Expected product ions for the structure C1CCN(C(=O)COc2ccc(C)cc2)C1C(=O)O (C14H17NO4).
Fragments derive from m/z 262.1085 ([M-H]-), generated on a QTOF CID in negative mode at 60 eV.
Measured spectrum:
77.040  4
105.035  13
106.042  10
107.050  100
114.057  5
